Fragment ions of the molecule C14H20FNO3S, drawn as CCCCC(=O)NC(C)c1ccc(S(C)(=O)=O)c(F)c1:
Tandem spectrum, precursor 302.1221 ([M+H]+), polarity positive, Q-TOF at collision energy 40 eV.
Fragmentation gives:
30-100%: 102.0923 [C5H12NO+] / 139.0562. 5-30%: 91.0555 / 109.0457 [C7H6F+] / 111.0615 / 119.0501. 0-5%: 74.0615 [C3H8NO+] / 85.0658 [C5H9O+] / 122.0534 [C8H7F+] / 201.0389 [C9H10FO2S+].
Collision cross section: 177.9
